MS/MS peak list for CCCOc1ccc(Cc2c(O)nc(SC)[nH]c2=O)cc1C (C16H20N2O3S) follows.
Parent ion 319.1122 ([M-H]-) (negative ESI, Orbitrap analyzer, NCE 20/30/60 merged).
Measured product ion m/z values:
peak_mz	INTENSITY
319.1097	57
273.1223	100
230.0677	15
229.0600	9
227.1171	43
184.0627	15
183.0548	21
123.0190	20
